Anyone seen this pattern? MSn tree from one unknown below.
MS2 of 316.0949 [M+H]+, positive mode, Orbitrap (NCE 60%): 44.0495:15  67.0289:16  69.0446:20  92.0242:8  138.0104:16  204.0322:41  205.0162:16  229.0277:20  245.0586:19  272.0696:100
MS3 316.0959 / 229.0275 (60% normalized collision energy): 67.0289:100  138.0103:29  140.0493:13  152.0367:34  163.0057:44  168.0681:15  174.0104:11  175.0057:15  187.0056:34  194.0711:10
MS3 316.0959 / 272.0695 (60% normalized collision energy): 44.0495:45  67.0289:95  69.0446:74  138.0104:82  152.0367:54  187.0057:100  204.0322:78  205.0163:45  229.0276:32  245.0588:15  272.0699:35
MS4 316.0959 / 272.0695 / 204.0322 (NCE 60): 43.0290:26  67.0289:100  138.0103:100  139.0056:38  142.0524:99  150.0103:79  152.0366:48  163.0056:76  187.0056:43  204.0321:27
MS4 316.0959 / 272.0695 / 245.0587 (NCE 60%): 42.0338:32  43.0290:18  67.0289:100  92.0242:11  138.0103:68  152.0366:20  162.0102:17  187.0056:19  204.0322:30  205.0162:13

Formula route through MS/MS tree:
C15H15ClN5O+, minus C4H9NO gives C11H6ClN4+
C15H15ClN5O+, minus C2H4O gives C13H11ClN5+, minus C3H4N2 gives C10H7ClN3+
C15H15ClN5O+, minus C2H4O gives C13H11ClN5+, minus CHN gives C12H10ClN4+
Chemical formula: C15H14ClN5O
Give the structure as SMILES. N#Cc1c(N)nc(N2CCOCC2)nc1-c1ccc(Cl)cc1
